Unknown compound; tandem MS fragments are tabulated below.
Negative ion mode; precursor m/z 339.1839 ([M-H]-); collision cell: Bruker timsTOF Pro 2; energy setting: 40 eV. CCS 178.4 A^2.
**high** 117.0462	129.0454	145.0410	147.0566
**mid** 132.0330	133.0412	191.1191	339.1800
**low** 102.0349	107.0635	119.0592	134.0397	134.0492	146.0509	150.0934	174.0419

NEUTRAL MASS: 340.1899
PRECURSOR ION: C19H23N4O2-
FRAGMENTS: 147.0566 C8H7N2O-; 145.0410 C8H5N2O-; 133.0412 C7H5N2O-; 129.0454 C8H5N2-; 117.0462 C7H5N2-
FORMULA: C19H24N4O2
RDBE: 10
GROUPS: amide, lactam, benzene ring, pyrazole
SMILES: Cc1nn(CC(C)C)c(C)c1CC(=O)N1CC(=O)Nc2ccccc21
